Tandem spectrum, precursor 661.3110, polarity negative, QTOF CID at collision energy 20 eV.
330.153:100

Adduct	[2M-H]-
Neutral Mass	331.1595
Formula	C16H23F2NO4
